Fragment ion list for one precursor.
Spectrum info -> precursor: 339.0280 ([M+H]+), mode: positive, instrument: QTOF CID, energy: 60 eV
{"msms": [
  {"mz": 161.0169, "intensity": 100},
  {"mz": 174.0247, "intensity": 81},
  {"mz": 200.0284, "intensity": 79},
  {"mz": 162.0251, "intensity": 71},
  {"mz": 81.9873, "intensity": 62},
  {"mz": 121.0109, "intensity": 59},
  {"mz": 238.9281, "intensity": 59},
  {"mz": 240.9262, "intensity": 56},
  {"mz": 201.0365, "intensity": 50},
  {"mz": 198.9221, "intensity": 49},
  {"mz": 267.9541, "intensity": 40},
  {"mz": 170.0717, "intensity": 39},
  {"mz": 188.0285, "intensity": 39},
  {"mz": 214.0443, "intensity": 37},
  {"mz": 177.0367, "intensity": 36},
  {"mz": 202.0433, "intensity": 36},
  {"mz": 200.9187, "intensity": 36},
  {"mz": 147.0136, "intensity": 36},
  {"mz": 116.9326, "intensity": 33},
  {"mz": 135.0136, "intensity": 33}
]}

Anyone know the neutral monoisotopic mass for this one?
338.0201
Identify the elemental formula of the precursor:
C13H16BrN4S+
Annotated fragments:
267.9541 C9H7BrN3S+; 238.9281 C8H4BrN2S+; 201.0365 C10H7N3S+; 200.0284 C10H6N3S+; 174.0247 C9H6N2S+; 162.0251 C8H6N2S+; 161.0169 C8H5N2S+; 81.9873 C4H2S+
What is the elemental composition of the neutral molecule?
C13H15BrN4S
SMILES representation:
c1(N2CCC(NC)C2)ccc(-c2ccc(Br)s2)nn1
